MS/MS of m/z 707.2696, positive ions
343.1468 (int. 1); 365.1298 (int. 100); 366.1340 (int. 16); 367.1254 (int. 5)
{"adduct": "[2M+Na]+", "formula": "C19H22N2O2S", "precursor_ion": "C38H44N4NaO4S2+", "instrument": "Bruker timsTOF Pro 2", "collision_energy": "40 eV", "ccs": "255.1"}
